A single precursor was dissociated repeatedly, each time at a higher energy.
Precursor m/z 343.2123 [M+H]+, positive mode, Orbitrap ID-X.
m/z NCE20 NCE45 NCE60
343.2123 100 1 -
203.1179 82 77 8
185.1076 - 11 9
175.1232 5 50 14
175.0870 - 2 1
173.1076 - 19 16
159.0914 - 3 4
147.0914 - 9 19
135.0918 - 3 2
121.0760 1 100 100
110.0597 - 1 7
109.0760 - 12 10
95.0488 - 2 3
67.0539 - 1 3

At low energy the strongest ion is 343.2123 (C19H27N4O2+), but at high energy 121.0760 (C7H9N2+) outgrows it.
Q: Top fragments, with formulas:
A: 203.1179 C12H15N2O+; 185.1076 C12H13N2+; 175.1232 C11H15N2+; 173.1076 C11H13N2+; 147.0914 C9H11N2+; 121.0760 C7H9N2+; 109.0760 C6H9N2+
Q: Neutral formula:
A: C19H26N4O2
Q: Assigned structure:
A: Cc1ccc(N2CCC(C(=O)N3CCN(C4CC4)C(=O)C3)CC2)nc1
Q: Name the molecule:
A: 1-cyclopropyl-4-[1-(5-methylpyridin-2-yl)piperidine-4-carbonyl]piperazin-2-one
